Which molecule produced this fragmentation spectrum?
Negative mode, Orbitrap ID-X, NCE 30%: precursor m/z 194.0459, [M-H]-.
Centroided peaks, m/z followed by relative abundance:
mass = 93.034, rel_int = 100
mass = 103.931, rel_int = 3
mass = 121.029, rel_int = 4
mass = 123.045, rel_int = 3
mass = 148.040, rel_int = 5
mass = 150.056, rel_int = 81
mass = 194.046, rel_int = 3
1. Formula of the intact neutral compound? C9H9NO4
2. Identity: 3-hydroxyhippuric acid
3. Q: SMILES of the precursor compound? O=C(O)CNC(=O)c1cccc(O)c1
